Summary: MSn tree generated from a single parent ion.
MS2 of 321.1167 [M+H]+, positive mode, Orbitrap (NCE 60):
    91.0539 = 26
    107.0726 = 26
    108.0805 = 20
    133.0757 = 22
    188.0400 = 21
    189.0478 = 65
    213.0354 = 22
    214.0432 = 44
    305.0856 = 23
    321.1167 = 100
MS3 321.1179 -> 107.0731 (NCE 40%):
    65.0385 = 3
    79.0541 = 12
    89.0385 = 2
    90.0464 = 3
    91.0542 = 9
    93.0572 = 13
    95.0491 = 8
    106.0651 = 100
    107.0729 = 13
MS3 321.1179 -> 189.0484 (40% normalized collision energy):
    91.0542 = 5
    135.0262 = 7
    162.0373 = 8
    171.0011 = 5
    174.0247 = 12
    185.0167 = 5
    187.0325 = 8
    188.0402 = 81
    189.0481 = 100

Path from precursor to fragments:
C18H17N4S+ -(C11H8N3S)-> C7H9N+
Composition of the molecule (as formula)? C18H16N4S. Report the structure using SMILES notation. Cc1cccc(Nc2ncnc3c2sc2c(C)cc(C)nc23)c1.
